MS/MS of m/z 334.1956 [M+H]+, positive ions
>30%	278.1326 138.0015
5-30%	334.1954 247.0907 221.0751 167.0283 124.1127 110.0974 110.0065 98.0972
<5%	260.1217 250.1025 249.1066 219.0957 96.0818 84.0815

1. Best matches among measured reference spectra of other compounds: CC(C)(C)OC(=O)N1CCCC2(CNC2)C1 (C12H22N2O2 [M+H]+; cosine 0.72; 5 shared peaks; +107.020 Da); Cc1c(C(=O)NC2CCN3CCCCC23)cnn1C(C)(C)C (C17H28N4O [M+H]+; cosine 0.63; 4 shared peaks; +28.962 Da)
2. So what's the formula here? C18H27N3OS
3. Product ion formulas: 278.1326 C14H20N3OS+; 138.0015 C6H4NOS+; 124.1127 C8H14N+
4. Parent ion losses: C4H8 (butene) to 278.1326
5. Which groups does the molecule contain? amide, tertiary amine, thioether, pyridine, pyrrolidine
6. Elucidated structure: CN1C2CCC1CN(C(=O)c1ccnc(SC(C)(C)C)c1)CC2
7. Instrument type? Bruker timsTOF Pro 2
8. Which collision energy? 40 eV
9. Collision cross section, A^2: 188.6
